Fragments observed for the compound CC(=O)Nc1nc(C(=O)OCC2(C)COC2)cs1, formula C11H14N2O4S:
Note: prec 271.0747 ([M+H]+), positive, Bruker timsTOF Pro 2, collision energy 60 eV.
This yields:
126.9971/1.00;99.0015/0.67;71.9906/0.27;111.0264/0.02
CCS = 156.1
